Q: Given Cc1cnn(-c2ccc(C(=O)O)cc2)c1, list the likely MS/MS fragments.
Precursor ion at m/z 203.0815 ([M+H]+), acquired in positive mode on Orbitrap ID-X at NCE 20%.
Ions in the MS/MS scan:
mz,intensity,formula
159.092,12,C10H11N2+
203.082,100,C11H11N2O2+
